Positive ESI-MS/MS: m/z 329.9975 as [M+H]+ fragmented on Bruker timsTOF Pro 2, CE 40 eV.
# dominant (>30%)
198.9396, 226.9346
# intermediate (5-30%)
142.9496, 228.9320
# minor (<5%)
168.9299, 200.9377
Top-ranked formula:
C12H12BrNO5
Proposed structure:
CC(CC(=O)O)NC(=O)c1cc2c(cc1Br)OCO2
